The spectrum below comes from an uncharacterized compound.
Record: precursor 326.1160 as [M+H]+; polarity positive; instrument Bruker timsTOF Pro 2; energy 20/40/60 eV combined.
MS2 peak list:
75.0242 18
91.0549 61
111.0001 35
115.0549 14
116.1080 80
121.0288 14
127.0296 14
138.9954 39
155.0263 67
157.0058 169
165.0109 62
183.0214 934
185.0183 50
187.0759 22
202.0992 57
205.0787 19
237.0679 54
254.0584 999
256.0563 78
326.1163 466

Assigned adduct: [M+H]+. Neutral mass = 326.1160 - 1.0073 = 325.1087 Da.
For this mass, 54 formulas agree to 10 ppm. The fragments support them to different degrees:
C16H20ClNO4 +2.0 ppm, 95%
C15H20NO5P +2.5 ppm, 95%
C14H16FN3O5 +4.1 ppm, 95%
NOTE: C16H20ClNO4 and C15H20NO5P tie on coverage -> reporting C16H20ClNO4 (+2.0 ppm, RDBE 7)
Taking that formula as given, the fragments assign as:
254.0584 C12H13ClNO3+, loss of C4H8O
183.0214 C9H8ClO2+, loss of C7H13NO2
165.0109 C9H6ClO+, loss of C7H15NO3
157.0058 C7H6ClO2+, loss of C9H15NO2
155.0263 C8H8ClO+, loss of C8H13NO3
116.1080 C6H14NO+, loss of C10H7ClO3
91.0549 C7H7+, loss of C9H14ClNO4; benzyl/tropylium
Fragment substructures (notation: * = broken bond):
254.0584 *CCN(*)C(=O)Cc1cc(Cl)c2c(c1)OCCO2
183.0214 *Cc1cc(Cl)c2c(c1)OCCO2
116.1080 *N1CCOCC1(C)C
The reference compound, c1(CC(=O)N2CCOCC2(C)C)cc(Cl)c2c(c1)OCCO2, has the formula C16H20ClNO4.
